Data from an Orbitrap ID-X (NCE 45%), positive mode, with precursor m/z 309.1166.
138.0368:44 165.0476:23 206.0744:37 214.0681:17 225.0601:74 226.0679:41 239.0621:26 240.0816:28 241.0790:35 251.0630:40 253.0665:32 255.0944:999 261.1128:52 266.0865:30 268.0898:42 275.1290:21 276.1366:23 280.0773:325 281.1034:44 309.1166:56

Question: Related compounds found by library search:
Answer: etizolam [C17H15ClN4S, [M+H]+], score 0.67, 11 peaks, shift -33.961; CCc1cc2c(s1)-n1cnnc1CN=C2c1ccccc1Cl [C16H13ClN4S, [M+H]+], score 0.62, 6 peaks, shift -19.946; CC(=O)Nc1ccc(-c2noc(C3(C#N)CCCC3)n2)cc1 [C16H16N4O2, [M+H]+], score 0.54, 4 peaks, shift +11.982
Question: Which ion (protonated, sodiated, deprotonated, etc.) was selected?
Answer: [M+H]+
Question: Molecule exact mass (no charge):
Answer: 308.1096
Question: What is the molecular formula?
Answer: C17H16N4S
Question: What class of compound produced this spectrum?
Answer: Organoheterocyclic compounds > Thienodiazepines
Question: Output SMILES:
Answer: CCc1cc2c(s1)-n1c(C)nnc1CN=C2c1ccccc1
Question: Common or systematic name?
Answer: Deschloroetizolam
